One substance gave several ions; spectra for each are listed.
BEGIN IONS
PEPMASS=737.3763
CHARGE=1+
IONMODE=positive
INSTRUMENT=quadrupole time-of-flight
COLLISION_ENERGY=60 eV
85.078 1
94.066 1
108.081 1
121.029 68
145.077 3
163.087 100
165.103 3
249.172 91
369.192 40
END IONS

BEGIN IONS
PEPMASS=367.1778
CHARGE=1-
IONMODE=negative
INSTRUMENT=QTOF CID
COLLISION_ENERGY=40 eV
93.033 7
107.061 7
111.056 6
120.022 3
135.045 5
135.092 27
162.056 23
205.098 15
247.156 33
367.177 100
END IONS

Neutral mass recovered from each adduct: 368.1845 from 737.3763 as [2M+H]+; 368.1851 from 367.1778 as [M-H]-.
Top-ranked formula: C20H24N4O3. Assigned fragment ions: from the [2M+H]+ precursor, 369.192 C20H25N4O3+; 249.172 C13H21N4O+; 163.087 C9H11N2O+; 121.029 C7H5O2+. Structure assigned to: 4-{4-[2-methyl-4-(propan-2-yl)pyrimidine-5-carbonyl]piperazine-1-carbonyl}phenol. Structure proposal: Cc1ncc(C(=O)N2CCN(C(=O)c3ccc(O)cc3)CC2)c(C(C)C)n1.
